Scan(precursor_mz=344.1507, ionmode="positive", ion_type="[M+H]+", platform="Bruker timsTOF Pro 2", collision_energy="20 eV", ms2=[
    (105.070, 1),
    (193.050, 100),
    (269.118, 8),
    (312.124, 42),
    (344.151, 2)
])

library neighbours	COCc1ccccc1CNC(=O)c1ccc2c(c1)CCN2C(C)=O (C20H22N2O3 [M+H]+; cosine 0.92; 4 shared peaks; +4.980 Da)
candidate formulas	C19H21NO5 (+4.2 ppm), C12H24ClF2N5S (+7.4 ppm), C10H20F3N7OS (+9.4 ppm), C11H20F3N5O4 (-9.7 ppm), C17H27ClNO2P (-9.8 ppm); 50 CHNOPSFCl formulas within 10 ppm
formula	C19H21NO5
smiles	COCc1ccccc1CNC(=O)c1cc(OC)c2c(c1)OCCO2
